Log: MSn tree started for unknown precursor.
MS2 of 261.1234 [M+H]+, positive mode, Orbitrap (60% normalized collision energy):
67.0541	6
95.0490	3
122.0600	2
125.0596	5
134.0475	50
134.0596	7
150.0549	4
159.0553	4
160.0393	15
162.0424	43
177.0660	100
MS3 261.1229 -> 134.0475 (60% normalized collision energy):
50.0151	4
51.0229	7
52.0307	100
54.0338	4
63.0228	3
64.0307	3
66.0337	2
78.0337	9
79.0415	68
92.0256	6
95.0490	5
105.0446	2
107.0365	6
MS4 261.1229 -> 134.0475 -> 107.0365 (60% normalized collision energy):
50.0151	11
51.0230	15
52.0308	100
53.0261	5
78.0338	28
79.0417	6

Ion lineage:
C14H17N2O3+ -(C7H11O2)-> C7H6N2O+ -(CHN)-> C6H5NO+
{"formula": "C14H16N2O3", "smiles": "COc1ccc2c(=O)n(CC3(O)CCC3)cnc2c1"}
